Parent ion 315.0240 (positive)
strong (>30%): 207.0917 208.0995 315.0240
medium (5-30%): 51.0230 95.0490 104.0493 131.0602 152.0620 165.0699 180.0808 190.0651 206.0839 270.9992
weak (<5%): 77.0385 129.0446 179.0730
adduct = [M+H]+
neutral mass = 314.0167
formula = C14H11BrN4
fragments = 129.0446 C8H5N2+, 77.0385 C6H5+
smiles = Nc1c(-c2ccc(Br)cc2)nnn1-c1ccccc1
instrument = Orbitrap ID-X, MSn scans merged into one pseudo-MS2
collision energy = merged NCE 20/40/45/60
